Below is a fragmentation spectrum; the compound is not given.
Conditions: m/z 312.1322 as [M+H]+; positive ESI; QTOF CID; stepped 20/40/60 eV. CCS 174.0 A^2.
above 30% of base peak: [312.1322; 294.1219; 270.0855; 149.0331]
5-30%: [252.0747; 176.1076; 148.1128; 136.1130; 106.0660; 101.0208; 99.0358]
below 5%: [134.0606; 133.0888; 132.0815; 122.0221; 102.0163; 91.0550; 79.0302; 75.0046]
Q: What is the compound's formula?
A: C15H16F3N3O
Q: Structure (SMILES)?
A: c1c(NC(=O)Cn2ccc(C(F)(F)F)n2)cccc1C(C)C
